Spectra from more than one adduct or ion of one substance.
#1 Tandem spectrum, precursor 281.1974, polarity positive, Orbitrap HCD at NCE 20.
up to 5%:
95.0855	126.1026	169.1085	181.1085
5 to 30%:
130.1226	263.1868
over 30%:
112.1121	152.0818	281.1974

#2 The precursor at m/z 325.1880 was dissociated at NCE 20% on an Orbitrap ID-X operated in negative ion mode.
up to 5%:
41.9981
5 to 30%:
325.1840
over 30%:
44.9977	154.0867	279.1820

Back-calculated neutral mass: 280.1901 from 281.1974 as [M+H]+, 280.1898 from 325.1880 as [M+HCOO]-.
1. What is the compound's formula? C14H24N4O2
2. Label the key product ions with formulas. from the [M+HCOO]- precursor, 279.1820 C14H23N4O2-, 154.0867 C8H12NO2-
3. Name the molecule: 3-(3-ethyl-1-methyl-1H-pyrazol-4-yl)-1-[(1-hydroxycyclohexyl)methyl]urea
4. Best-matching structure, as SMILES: CCc1nn(C)cc1NC(=O)NCC1(O)CCCCC1
